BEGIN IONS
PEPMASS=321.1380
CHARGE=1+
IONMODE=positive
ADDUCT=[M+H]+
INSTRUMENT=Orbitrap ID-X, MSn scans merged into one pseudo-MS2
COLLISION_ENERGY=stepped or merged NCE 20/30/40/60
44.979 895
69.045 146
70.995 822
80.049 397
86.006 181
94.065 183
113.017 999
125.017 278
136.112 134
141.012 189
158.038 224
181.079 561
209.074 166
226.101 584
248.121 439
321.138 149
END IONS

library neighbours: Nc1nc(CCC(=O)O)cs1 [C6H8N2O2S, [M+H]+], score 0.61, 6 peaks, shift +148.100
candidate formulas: C15H20N4O2S (+0.1 ppm), C16H26Cl2O2 (-0.8 ppm), C10H20F4N4OS (+4.1 ppm); 23 CHNOPSFCl formulas within 5 ppm
formula: C15H20N4O2S
groups: amide; thiazole
smiles: CC(C)CC(C(=O)Nc1nc(CC(N)=O)cs1)n1cccc1
name: N-[4-(2-amino-2-oxoethyl)-1,3-thiazol-2-yl]-4-methyl-2-(1H-pyrrol-1-yl)pentanamide
